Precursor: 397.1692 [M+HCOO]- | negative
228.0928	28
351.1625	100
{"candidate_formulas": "C17H30F2OS2 (+1.1 ppm), C20H21FN4O (+3.0 ppm), C20H29FS2 (+4.3 ppm), C17H25FN4OS (-6.6 ppm); 50 CHNOPSFCl formulas within 10 ppm", "formula": "C20H21FN4O", "smiles": "C1CN(C(=O)NC2CC=CCC2)Cc2cc(-c3cccc(F)c3)nnc21", "instrument": "Bruker timsTOF Pro 2", "collision_energy": "20 eV", "ccs": "199.4"}
